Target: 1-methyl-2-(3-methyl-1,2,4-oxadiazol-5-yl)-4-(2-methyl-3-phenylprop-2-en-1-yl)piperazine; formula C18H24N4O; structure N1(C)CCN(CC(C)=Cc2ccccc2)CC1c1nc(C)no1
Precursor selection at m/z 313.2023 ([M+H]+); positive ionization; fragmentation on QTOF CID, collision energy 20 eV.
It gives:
[91.0549 3]
[97.0768 6]
[99.0923 2]
[131.0865 100]
[229.1706 59]
[313.2029 9]
